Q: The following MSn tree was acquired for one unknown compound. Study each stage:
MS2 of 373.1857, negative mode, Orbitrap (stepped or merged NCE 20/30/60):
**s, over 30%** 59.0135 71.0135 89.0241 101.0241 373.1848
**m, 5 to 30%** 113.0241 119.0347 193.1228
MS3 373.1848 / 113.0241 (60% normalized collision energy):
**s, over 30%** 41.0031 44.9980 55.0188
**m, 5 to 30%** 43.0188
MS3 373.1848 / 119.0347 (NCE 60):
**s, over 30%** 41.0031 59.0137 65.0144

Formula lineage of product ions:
C18H29O8-, minus C13H24O5 gives C5H5O3-
C18H29O8-, minus C14H22O4 gives C4H7O4-
Precursor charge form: [M-H]-. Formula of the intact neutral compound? C18H30O8. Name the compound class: Lipids and lipid-like molecules > Fatty Acyls > Fatty acyl glycosides. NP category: Fatty acids / Octadecanoids / Jasmonic acids. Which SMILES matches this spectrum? CCC=CCC1C(CC(=O)O)CCC1OC1OC(CO)C(O)C(O)C1O. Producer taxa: Perilla frutescens.
